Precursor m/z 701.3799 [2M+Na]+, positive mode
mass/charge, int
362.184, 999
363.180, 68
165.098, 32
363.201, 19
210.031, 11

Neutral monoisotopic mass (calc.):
339.1947
Composition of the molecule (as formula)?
C20H25N3O2
What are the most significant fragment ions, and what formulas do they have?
362.184 C20H25N3NaO2+
Structure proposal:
Cc1nc2ccccc2c(C)c1CC(=O)N(CC(N)=O)C1CCCC1
Which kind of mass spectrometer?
Bruker timsTOF Pro 2
CE:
20/40/60 eV combined
